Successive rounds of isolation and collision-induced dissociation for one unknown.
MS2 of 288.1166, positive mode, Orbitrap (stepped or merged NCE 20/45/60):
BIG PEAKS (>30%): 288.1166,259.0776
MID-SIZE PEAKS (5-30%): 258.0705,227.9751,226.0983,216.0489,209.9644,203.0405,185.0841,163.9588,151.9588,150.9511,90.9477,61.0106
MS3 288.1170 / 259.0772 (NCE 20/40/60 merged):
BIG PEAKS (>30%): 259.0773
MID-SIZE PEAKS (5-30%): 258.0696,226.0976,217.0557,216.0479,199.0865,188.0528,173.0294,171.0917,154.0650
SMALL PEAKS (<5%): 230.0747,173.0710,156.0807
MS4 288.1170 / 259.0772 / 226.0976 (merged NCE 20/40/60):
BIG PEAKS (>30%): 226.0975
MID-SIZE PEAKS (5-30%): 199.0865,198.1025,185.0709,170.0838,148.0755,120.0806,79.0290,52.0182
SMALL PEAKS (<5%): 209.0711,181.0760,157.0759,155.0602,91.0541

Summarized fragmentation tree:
C15H18N3OS+, minus C2H5 gives C13H13N3OS+, minus HS gives C13H12N3O+
Adduct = [M+H]+
Formula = C15H17N3OS
Smiles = CCNc1nc(-c2ccc3c(c2)CC(=O)N3C)c(C)s1
